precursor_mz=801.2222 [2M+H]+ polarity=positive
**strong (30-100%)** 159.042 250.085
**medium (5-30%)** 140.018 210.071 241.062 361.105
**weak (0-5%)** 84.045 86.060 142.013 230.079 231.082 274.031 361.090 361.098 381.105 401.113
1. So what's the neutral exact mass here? 400.1068
2. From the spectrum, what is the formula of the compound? C18H19F3N2O3S
3. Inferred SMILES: O=S(=O)(c1cccc(NCc2ccccc2C(F)(F)F)c1)N1CCOCC1
4. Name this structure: 3-(morpholine-4-sulfonyl)-N-{[2-(trifluoromethyl)phenyl]methyl}aniline
5. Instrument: Bruker timsTOF Pro 2
6. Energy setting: 60 eV
7. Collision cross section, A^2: 261.2
